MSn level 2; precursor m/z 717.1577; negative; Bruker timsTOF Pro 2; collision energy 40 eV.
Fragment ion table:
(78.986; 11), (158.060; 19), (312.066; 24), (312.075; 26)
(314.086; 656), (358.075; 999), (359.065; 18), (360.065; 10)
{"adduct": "[2M-H]-", "neutral_mass": "359.0827", "formula": "C18H17NO5S", "precursor_ion": "C36H33N2O10S2-", "groups": "carboxylic acid; amide; sulfone; benzene ring", "smiles": "CS(=O)(=O)c1cccc(C(=O)N2Cc3ccccc3CC2C(=O)O)c1"}
